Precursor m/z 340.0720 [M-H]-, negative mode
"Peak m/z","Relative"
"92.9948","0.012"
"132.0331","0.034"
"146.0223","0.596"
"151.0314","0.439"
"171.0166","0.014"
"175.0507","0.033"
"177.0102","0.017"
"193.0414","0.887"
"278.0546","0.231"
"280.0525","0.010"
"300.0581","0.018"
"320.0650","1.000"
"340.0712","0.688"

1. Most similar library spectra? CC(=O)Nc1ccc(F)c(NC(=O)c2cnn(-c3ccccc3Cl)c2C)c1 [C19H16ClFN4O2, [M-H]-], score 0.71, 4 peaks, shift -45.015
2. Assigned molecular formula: C15H11F4N3O2
3. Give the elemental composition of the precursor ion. C15H10F4N3O2-
4. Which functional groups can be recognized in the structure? amide, benzene ring, pyridine, trifluoromethyl, aryl fluoride
5. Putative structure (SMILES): c1cc(F)c(NC(=O)c2cccnc2C(F)(F)F)cc1NC(C)=O
6. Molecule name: N-(5-acetamido-2-fluorophenyl)-2-(trifluoromethyl)pyridine-3-carboxamide
7. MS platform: Bruker timsTOF Pro 2
8. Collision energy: stepped 20/40/60 eV
9. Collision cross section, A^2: 174.0
